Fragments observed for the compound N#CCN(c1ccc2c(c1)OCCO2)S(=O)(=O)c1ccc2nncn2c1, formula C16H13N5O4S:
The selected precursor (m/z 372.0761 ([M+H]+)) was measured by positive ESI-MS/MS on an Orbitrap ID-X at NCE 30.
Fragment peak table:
119.0477/18 = C6H5N3+,151.0374/3,184.0174/100 = C6H6N3O2S+,190.0735/91,332.0568/5 = C14H12N4O4S+,372.0754/22 = C16H14N5O4S+
